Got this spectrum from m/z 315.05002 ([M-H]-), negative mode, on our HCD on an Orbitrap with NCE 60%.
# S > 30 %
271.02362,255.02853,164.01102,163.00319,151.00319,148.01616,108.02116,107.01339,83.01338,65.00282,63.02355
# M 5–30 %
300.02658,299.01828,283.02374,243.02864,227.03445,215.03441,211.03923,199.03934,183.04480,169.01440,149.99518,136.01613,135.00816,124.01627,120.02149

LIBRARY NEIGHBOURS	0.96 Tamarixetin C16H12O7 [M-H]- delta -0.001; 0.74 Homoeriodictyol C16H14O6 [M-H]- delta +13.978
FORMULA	C16H12O7
PRECURSOR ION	C16H11O7-
FRAGMENTS	151.00319 C7H3O4-; 107.01339 C6H3O2-; 63.02355 C5H3-
DIAGNOSTIC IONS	151.00319 = flavonoid A-ring RDA ion (1,3A-)
RDBE	11
CLASS	Flavones
SMILES	COc1cc(-c2oc3cc(O)cc(O)c3c(=O)c2O)ccc1O
NAME	Isorhamnetin
